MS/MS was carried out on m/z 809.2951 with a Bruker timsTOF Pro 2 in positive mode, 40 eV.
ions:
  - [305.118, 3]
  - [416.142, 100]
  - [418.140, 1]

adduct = [2M+Na]+
neutral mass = 393.1522
formula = C19H24FN3O3S
